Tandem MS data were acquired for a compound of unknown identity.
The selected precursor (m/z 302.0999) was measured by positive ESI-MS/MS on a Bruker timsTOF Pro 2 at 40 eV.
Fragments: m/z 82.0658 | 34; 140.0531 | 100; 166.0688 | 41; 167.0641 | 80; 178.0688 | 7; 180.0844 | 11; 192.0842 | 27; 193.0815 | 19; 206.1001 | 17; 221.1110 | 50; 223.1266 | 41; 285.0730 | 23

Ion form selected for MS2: [M+H]+. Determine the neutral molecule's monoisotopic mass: 301.0919. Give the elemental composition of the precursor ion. C12H20N3O2S2+. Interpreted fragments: 221.1110 C12H17N2S+, 167.0641 C8H11N2S+, 140.0531 C7H10NS+. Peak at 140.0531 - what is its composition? C7H10NS+. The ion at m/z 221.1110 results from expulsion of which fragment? H3NO2S. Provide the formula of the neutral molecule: C12H19N3O2S2. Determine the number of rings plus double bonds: 5. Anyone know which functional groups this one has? sulfonamide, piperidine, thiazole. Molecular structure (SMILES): NS(=O)(=O)N1CCC(c2nc3c(s2)CCCC3)CC1. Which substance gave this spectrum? 4-(4,5,6,7-tetrahydro-1,3-benzothiazol-2-yl)piperidine-1-sulfonamide.
